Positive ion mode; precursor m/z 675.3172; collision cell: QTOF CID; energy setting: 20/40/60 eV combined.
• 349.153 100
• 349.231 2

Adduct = [2M+Na]+
Formula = C19H22N2O3
Rdbe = 10
